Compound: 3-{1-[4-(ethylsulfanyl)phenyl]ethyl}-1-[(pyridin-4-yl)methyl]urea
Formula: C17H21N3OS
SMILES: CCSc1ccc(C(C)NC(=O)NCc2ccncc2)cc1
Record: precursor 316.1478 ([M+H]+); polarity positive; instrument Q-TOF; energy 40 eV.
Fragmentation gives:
103.0548 52 = C8H7+; 104.0625 63 = C8H8+; 105.0702 86 = C8H9+; 107.0605 136 = C6H7N2+; 108.0682 51 = C6H8N2+;
135.0269 232 = C8H7S+; 135.0557 360 = C7H7N2O+; 136.0339 139 = C8H8S+; 137.0424 352 = C8H9S+; 165.0739 999 = C10H13S+;
167.0709 61
Ion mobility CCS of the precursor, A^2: 172.9
